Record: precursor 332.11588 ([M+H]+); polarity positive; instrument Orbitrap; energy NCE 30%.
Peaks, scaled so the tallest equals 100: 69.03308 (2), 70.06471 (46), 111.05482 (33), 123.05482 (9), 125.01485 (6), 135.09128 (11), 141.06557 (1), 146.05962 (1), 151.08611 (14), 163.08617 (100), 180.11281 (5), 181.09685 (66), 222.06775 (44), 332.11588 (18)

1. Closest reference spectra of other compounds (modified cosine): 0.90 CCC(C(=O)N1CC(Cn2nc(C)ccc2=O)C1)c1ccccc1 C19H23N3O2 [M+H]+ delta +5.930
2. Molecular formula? C17H18ClN3O2
3. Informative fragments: 125.01485 = chlorobenzyl
4. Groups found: amide; benzene ring; aryl chloride
5. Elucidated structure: n1c(C)ccc(=O)n1CC1CN(C(=O)Cc2ccc(Cl)cc2)C1
